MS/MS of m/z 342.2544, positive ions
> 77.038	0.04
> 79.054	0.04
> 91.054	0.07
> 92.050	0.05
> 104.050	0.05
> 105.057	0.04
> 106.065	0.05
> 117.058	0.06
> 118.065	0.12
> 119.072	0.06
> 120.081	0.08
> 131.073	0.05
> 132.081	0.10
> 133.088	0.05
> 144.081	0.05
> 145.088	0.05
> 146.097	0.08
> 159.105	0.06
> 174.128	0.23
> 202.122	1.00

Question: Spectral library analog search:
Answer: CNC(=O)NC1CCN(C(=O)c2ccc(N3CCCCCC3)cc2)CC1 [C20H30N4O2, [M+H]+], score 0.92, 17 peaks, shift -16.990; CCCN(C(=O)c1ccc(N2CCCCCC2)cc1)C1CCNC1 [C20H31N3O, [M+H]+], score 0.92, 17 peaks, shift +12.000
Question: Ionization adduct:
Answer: [M+H]+
Question: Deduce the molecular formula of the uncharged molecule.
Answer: C21H31N3O
Question: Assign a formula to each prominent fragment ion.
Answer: 202.122 C13H16NO+, 174.128 C12H16N+, 146.097 C10H12N+, 132.081 C9H10N+, 120.081 C8H10N+, 119.072 C8H9N+, 118.065 C8H8N+, 91.054 C7H7+
Question: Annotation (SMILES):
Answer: O=C(c1ccc(N2CCCCCC2)cc1)N(C1CCNCC1)C1CC1
Question: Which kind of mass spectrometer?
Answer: Bruker timsTOF Pro 2
Question: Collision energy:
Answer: 60 eV
Question: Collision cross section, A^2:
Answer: 192.5
